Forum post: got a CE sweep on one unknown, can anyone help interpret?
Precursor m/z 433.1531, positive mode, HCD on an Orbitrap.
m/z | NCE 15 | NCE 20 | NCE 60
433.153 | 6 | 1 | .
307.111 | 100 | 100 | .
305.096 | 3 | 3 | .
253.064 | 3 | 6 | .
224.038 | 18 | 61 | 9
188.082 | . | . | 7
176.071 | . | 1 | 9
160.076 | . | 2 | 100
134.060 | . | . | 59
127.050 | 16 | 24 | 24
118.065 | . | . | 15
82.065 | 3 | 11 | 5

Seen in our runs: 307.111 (C15H19N2O3S+) tops the low-energy scan, 160.076 (C10H10NO+) tops the high-energy scan.
1. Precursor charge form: [M+H]+
2. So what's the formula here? C20H24N4O5S
3. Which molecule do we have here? 1-[5-({4-[(5-methoxypyrimidin-2-yl)oxy]piperidin-1-yl}sulfonyl)-2,3-dihydro-1H-indol-1-yl]ethan-1-one
4. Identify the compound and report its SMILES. COc1cnc(OC2CCN(S(=O)(=O)c3ccc4c(c3)CCN4C(C)=O)CC2)nc1
